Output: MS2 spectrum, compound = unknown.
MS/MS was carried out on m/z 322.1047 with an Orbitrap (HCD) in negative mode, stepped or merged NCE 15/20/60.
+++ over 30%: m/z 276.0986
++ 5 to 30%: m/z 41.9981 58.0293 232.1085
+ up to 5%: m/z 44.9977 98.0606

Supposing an [M+HCOO]- ion, M works out to 322.1047 - 44.9982 = 277.1065 Da.
There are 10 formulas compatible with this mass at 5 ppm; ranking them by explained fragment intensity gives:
C13H15N3O4 +0.9 ppm, 100%
C9H19F3NO3P +3.7 ppm, 100%
C8H16ClN7O2 +4.0 ppm, 100%
Parsimony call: C13H15N3O4 (+0.9 ppm, RDBE 8) beats C8H16ClN7O2, which covers the fragments equally but needs more heteroatom kinds.
Diagnostic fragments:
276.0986 C13H14N3O4-, loss of formic acid from the adduct (CH2O2)
232.1085 C12H14N3O2-, loss of C2H2O4
58.0293 C2H4NO-, loss of C12H12N2O5
44.9977 CHO2-, loss of C13H15N3O4
41.9981 CNO-, loss of C13H16N2O5; cyanate
In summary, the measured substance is CC(=O)NC1CCN(C(=O)c2ccc(C(=O)O)nc2)C1, of composition C13H15N3O4.
